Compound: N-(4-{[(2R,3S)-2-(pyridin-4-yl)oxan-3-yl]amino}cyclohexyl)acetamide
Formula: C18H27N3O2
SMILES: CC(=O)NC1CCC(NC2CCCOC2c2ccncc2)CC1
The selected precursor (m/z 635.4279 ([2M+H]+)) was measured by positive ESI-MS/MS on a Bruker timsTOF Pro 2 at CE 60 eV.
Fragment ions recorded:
#m/z,norm. int.
318.218,1.00
209.166,0.81
70.066,0.37
92.050,0.30
CCS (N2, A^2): 261.0
